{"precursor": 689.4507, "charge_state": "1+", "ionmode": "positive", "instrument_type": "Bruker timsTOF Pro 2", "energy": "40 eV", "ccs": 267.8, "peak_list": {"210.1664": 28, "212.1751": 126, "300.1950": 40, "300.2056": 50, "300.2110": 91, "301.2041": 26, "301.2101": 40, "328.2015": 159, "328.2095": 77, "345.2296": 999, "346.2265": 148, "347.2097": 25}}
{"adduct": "[2M+H]+", "formula": "C19H28N4O2", "smiles": "CN1CCN(C(=O)C2CCCN(C(=O)C(N)c3ccccc3)C2)CC1"}
